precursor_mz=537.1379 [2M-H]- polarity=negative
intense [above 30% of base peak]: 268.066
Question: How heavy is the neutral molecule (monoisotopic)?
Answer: 269.0722
Question: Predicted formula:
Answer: C12H15NO4S
Question: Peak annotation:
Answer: 268.066 C12H14NO4S-
Question: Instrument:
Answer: Bruker timsTOF Pro 2
Question: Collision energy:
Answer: 20 eV
Question: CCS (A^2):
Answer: 214.5
